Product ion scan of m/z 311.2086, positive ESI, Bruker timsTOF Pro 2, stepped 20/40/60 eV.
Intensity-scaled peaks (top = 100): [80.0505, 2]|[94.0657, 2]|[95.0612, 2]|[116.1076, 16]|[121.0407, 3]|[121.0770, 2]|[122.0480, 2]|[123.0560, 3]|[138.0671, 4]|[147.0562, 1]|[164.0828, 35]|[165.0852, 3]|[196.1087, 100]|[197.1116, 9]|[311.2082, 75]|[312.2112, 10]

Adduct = [M+H]+
Formula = C15H26N4O3
Smiles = COCCn1nc(C)c(NC(=O)N2CCCOC(C)C2)c1C
